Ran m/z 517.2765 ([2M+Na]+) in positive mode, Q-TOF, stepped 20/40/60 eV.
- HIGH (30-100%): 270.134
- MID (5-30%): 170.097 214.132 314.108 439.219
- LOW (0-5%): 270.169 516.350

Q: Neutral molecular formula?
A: C12H17N5O
Q: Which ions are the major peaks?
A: 270.134 C12H17N5NaO+
Q: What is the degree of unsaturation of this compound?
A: 7
Q: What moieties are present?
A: amide, nitrile
Q: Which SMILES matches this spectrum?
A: C(C(=O)N(C)C1CCCCC1)n1cnc(C#N)n1
Q: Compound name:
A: 2-(3-cyano-1H-1,2,4-triazol-1-yl)-N-cyclohexyl-N-methylacetamide
